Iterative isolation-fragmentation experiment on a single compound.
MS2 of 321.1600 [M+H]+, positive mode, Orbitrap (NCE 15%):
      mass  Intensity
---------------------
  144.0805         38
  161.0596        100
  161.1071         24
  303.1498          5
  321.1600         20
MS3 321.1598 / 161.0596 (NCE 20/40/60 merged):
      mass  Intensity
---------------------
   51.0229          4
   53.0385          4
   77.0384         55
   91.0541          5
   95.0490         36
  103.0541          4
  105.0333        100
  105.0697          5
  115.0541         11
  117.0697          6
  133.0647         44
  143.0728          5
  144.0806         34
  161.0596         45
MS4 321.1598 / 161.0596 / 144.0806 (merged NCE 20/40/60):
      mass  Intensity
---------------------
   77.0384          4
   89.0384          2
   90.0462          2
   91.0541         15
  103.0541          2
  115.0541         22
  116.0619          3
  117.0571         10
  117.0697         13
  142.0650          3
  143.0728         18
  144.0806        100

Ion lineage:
C20H21N2O2+, minus C10H12N2 gives C10H9O2+
Formula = C20H20N2O2
Smiles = O=C(CCC(=O)c1ccccc1)NCCc1c[nH]c2ccccc12
Name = N-[2-(1H-indol-3-yl)ethyl]-4-oxo-4-phenylbutanamide
